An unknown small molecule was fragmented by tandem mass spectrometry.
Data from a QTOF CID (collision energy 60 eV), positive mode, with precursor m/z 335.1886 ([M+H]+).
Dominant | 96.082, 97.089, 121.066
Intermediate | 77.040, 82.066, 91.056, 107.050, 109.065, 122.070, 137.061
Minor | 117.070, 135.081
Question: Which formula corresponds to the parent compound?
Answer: C17H23FN4O2
Question: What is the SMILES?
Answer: COc1ccc(OC2CCN(Cc3ncnn3CCF)CC2)cc1
